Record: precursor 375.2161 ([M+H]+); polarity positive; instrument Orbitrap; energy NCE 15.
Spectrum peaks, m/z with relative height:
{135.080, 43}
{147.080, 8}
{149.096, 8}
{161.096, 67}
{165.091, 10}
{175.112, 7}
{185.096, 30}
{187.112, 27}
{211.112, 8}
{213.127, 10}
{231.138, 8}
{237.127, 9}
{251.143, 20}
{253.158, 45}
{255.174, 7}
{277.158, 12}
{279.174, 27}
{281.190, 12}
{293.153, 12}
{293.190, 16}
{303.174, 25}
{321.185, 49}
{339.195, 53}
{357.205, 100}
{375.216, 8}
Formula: C22H30O5
Class: Lipids and lipid-like molecules > Steroids and steroid derivatives > Hydroxysteroids
Smiles: O=C(CO)C1(O)CCC2C3CC(C)C4=CC(=O)C=CC4(C)C3C(O)CC21C
Name: methylprednisolone
